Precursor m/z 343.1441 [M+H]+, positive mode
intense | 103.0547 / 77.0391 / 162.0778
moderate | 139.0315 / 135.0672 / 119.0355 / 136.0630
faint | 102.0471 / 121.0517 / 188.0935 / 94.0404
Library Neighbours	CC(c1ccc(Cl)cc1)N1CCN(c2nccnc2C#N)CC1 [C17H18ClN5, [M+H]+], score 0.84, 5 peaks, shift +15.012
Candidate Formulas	C17H19ClN6 (+2.5 ppm), C12H24F2N4OS2 (+2.5 ppm), C12H24FN2O6P (+3.6 ppm), C11H20F2N4O6 (+5.1 ppm); 65 CHNOPSFCl formulas within 10 ppm
Formula	C17H19ClN6
Fragments	162.0778 C7H8N5+, 103.0547 C8H7+, 77.0391 C6H5+
Groups	tertiary amine; benzene ring; piperazine; imidazole; pyrimidine; aryl chloride
Smiles	CC(c1ccccc1Cl)N1CCN(c2ncnc3nc[nH]c23)CC1
Instrument	Bruker timsTOF Pro 2
Collision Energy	60 eV
Ccs	180.4
